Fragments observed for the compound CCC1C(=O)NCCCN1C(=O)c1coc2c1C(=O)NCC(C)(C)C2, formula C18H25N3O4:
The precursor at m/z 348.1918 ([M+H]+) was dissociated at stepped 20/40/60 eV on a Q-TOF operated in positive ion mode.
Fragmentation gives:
98.097 11% C6H12N+
105.071 3% C8H9+
133.066 3% C9H9O+
144.103 9%
146.025 2% C8H4NO2+
161.061 4% C10H9O2+
164.035 2% C8H6NO3+
189.056 10% C11H9O3+
205.098 5% C11H13N2O2+
206.082 44% C11H12NO3+
249.124 4% C13H17N2O3+
263.140 15% C14H19N2O3+
320.198 26% C17H26N3O3+
348.193 100% C18H26N3O4+
